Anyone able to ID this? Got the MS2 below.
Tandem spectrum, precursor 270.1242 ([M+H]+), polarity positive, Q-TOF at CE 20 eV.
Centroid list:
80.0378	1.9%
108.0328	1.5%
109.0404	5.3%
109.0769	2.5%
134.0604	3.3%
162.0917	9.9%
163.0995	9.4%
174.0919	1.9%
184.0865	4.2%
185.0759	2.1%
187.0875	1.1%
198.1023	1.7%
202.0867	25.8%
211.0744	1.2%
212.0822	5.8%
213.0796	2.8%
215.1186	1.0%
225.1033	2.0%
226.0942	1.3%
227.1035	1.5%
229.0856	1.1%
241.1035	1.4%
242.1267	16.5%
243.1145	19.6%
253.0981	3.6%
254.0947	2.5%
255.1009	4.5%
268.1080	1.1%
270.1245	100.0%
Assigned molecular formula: C15H15N3O2. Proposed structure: Cc1ccc2c(c1)OC(C)CN2C(=O)c1ccnnc1.
